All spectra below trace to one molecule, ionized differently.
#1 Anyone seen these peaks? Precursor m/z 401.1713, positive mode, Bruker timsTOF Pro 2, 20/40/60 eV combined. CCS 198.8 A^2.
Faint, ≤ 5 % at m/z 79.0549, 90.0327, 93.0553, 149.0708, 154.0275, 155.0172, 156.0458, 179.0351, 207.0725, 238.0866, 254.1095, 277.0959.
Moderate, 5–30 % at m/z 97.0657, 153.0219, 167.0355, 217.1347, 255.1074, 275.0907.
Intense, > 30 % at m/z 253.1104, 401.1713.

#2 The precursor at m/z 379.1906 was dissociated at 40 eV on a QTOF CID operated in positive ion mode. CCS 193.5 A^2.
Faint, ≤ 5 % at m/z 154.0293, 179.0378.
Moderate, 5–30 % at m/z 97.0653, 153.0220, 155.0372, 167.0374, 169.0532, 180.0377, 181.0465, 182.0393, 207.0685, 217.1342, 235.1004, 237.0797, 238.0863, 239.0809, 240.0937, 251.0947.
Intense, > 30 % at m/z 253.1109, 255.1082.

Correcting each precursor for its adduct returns 378.1821 from 401.1713 as [M+Na]+; 378.1833 from 379.1906 as [M+H]+.
formula: C19H27ClN4O2
fragments: from the [M+Na]+ precursor, 275.0907 C14H12N4NaO+, 253.1104 C13H18ClN2O+, 153.0219 C7H6ClN2+, 97.0657 C6H9O+, 93.0553 C4H8NNa+
smiles: CC(C)(C)c1nc(CNc2cc(Cl)ccc2N2CCC(CO)CC2)no1
